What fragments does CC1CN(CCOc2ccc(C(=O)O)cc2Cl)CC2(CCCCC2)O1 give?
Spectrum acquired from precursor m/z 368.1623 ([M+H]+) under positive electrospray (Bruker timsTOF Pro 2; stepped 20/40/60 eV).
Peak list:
67.0547 6
84.0812 3
91.0548 3
93.0706 5
95.0863 29
122.0969 2
124.1131 10
150.1285 4
152.1442 13
164.1442 3
228.0424 3
256.0742 8
274.0842 7
286.0843 5
310.1212 2
368.1632 100
CCS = 188.7
